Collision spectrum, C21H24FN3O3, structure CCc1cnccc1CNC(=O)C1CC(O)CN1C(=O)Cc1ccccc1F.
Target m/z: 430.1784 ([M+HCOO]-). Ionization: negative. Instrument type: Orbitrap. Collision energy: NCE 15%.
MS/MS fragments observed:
44.998 66
248.140 213
274.119 44
384.173 999
